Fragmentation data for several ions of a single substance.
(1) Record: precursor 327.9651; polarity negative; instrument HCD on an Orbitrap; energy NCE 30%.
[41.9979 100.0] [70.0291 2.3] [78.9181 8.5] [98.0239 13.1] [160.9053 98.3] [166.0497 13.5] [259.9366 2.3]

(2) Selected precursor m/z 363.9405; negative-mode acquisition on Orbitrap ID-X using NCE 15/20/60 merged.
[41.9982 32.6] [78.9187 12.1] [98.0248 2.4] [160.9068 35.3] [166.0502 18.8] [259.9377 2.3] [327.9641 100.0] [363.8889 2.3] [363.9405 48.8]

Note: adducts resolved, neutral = 328.9724 from 327.9651 as [M-H]-; 328.9711 from 363.9405 as [M+Cl]-.
What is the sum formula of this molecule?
C12H12BrNO3S
Give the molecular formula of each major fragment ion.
from the [M-H]- precursor, 41.9979 CNO-
What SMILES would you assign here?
c1ccoc1C(C)(O)CNC(=O)c1cc(Br)cs1
